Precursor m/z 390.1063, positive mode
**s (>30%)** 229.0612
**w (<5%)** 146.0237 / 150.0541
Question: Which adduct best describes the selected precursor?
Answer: [M+H]+
Question: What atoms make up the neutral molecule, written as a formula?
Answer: C19H14F3N3O3
Question: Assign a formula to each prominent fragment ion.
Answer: 229.0612 C12H9N2O3+; 146.0237 C8H4NO2+
Question: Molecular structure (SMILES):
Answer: Cc1cc(C(=O)Nc2cccc(C(=O)Nc3cccc(C(F)(F)F)c3)c2)on1
Question: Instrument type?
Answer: Orbitrap ID-X
Question: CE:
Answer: NCE 30%
